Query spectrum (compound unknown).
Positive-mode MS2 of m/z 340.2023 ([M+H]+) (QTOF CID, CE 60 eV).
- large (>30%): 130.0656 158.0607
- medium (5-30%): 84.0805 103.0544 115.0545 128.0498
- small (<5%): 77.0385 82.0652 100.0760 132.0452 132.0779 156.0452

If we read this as [M+H]+, the neutral should be 340.2023 - 1.0073 = 339.1950 Da.
Mass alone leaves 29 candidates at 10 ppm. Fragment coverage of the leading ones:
C20H25N3O2 +1.0 ppm, 100%
C15H26ClN7 +3.5 ppm, 94%
C13H22FN9O +5.6 ppm, 98%
C20H25N3O2 is favoured by the fragmentation data (+1.0 ppm; RDBE 10).
Product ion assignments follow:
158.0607 C10H8NO+, loss of C10H18N2O
130.0656 C9H8N+, loss of C11H18N2O2
128.0498 C9H6N+, loss of C11H20N2O2
84.0805 C5H10N+, loss of C15H16N2O2; tetrahydropyridinium (piperidine type)
77.0385 C6H5+, loss of C14H21N3O2; phenyl
These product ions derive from O=C1CCCCN1C1CCCN(Cc2cc3ccccc3[nH]c2=O)C1, molecular formula C20H25N3O2.
WARNING: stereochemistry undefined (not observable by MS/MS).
